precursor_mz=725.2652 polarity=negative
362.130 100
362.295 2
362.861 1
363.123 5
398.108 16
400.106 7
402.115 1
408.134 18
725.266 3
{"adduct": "[2M-H]-", "formula": "C16H21N5O3S", "instrument": "Bruker timsTOF Pro 2", "collision_energy": "20 eV", "ccs": "257.7"}
